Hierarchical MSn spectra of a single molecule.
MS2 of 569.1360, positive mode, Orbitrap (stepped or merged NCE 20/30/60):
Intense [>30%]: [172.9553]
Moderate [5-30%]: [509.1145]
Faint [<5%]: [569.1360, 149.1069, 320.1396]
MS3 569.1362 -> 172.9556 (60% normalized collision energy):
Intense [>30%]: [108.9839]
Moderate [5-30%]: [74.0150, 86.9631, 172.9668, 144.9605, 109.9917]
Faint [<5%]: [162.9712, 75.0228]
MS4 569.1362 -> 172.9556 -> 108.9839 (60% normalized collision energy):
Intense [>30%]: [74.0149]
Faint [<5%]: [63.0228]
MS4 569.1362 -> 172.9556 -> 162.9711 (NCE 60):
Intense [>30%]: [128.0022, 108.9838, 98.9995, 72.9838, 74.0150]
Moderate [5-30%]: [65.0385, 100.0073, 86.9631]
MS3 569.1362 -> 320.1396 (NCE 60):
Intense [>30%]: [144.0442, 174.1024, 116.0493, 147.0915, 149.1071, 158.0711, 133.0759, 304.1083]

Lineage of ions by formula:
C28H27Cl2N4O5+ -(C21H24N4O4)-> C7H3Cl2O+ -(CHClO)-> C6H2Cl+
C28H27Cl2N4O5+ -(C9H9Cl2NO3)-> C19H18N3O2+
1. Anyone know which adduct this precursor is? [M+H]+
2. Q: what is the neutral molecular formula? C28H26Cl2N4O5
3. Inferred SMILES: COC(=O)C(Cc1ccc(-n2c(=O)c3cc(N(C)C)ccc3n(C)c2=O)cc1)NC(=O)c1c(Cl)cccc1Cl
4. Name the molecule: Carotegrast methyl
